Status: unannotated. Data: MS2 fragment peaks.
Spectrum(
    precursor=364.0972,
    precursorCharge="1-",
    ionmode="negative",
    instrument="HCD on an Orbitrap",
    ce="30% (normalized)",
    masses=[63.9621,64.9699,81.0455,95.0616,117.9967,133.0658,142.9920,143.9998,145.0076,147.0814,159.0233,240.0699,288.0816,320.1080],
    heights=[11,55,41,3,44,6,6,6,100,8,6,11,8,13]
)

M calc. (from [M-H]-): 364.0972 + 1.0073 = 365.1045 Da
5 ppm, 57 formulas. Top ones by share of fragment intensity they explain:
C16H19N3O5S -0.2 ppm, 100%
C11H20ClN7O3S +2.2 ppm, 96%
C13H20FN3O6S -3.3 ppm, 100%
Result: C16H19N3O5S (-0.2 ppm, RDBE 9). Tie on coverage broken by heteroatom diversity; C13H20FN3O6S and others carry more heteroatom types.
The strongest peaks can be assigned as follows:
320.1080 C15H18N3O3S-, loss of carbon dioxide (CO2)
288.0816 C14H14N3O2S-, loss of C2H4O3
240.0699 C11H14NO3S-, loss of C5H4N2O2
147.0814 C10H11O-, loss of C6H7N3O4S
145.0076 C4H5N2O2S-, loss of C12H13NO3
117.9967 C3H4NO2S-, loss of C13H14N2O3
81.0455 C4H5N2-, loss of C12H13NO5S
64.9699 HO2S-, loss of C16H17N3O3
63.9621 O2S-, loss of C16H18N3O3
Parts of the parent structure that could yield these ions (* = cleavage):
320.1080 *Cn1cc(S(=O)(=O)N2CCCC2c2cccc(OC)c2)cn1
288.0816 *Cn1cc(S(=O)(=O)N2CCCC2c2cccc(*)c2)cn1
240.0699 *S(=O)(=O)N1CCCC1c1cccc(OC)c1
147.0814 *CCC(*)c1cccc(OC)c1
ID: COc1cccc(C2CCCN2S(=O)(=O)c2cnn(CC(=O)O)c2)c1  FORMULA: C16H19N3O5S
Be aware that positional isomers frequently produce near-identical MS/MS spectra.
